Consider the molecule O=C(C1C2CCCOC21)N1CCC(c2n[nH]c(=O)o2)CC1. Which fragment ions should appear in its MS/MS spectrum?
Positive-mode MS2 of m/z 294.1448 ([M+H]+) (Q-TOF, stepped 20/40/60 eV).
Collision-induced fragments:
   Ion m/z  abundance assignment
  294.1455       1000 C14H20N3O4+
  251.1396         26
  196.0726         27 C8H10N3O3+
  190.1118         26
  175.1011         37  C11H13NO+
  170.0932        143 C7H12N3O2+
  139.0511         22  C6H7N2O2+
  125.0602         97    C7H9O2+
   97.0651         58     C6H9O+
   83.0129         44    C4H3O2+
   79.0547         35      C6H7+
   77.0389         22      C6H5+
